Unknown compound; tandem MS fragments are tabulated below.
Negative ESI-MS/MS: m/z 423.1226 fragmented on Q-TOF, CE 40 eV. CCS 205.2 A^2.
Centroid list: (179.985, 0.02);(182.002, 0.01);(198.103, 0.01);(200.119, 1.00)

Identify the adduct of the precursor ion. [M-H]-
Best-fit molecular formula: C22H21ClN4O3
Annotated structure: O=C(CN1C(=O)COc2ccc(Cl)cc21)N1CCC(c2nc3ccccc3[nH]2)CC1
